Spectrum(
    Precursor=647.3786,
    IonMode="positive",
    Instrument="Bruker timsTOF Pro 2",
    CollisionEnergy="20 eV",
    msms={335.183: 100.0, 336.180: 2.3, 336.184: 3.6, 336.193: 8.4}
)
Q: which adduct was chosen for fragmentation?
[2M+Na]+
Suggest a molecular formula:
C18H24N4O
